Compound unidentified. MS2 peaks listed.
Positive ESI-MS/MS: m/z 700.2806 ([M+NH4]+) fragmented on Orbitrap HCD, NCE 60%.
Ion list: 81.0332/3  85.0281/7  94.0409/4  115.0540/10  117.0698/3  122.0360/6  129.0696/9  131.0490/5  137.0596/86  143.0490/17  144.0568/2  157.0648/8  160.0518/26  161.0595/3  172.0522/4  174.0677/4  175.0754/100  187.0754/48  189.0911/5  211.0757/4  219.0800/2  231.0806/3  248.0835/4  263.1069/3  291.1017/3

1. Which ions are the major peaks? 187.0754 C12H11O2+, 175.0754 C11H11O2+, 160.0518 C10H8O2+, 143.0490 C10H7O+, 137.0596 C8H9O2+
2. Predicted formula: C32H42O16
3. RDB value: 12
4. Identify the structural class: Lignans, neolignans and related compounds > Lignan glycosides
5. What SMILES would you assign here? COc1cc(C2OCC3C(c4ccc(OC5OC(CO)C(O)C(O)C5O)c(OC)c4)OCC23)ccc1OC1OC(CO)C(O)C(O)C1O
6. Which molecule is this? Pinoresinol diglucoside
7. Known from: Eucommia ulmoides, Sedum sarmentosum, Eleutherococcus senticosus
